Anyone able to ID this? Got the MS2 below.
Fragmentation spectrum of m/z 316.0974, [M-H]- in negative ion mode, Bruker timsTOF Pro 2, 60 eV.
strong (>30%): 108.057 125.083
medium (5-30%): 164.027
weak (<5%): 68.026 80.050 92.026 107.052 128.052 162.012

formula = C15H16ClN5O
groups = amide, benzene ring, indole, aryl chloride
smiles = C(C)(C)(NC(=O)Cc1c[nH]c2cc(Cl)ccc12)c1nnc[nH]1
